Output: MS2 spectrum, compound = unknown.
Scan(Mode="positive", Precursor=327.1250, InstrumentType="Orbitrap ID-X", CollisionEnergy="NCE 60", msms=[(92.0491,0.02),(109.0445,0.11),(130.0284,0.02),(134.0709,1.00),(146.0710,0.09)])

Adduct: [M+H]+
Formula: C17H15FN4O2
Smiles: O=C(Cc1ccccc1F)NCC(=O)Nc1nc2ccccc2[nH]1
Name: N-{[(1H-1,3-BENZODIAZOL-2-YL)CARBAMOYL]METHYL}-2-(2-FLUOROPHENYL)ACETAMIDE
